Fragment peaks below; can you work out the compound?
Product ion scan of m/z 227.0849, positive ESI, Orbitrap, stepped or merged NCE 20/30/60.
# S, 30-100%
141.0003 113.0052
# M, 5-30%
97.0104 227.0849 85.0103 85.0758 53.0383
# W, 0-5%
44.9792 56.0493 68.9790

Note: [M+H]+ assumed; M = 227.0849 - 1.0073 = 226.0776 Da.
Candidate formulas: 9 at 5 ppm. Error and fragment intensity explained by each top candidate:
C10H14N2O2S +0.1 ppm, 100%
C5H15ClN6S +3.9 ppm, 36%
C7H15FN2O3S -4.9 ppm, 17%
Note: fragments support C10H14N2O2S best. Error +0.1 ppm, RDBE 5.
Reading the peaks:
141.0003 C6H5O2S+, loss of C4H10N2
113.0052 C5H5OS+, loss of C5H10N2O
97.0104 C5H5S+, loss of C5H10N2O2
85.0758 C4H9N2+, loss of C6H6O2S
85.0103 C4H5S+, loss of C6H10N2O2
Fragment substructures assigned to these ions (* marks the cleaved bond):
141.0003 *Cc1ccc(C(=O)O)s1
113.0052 *C(=O)c1ccc(*)s1
97.0104 *Cc1ccc(*)s1
85.0758 *N1CCNCC1
In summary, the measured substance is O=C(O)c1ccc(CN2CCNCC2)s1, of composition C10H14N2O2S.
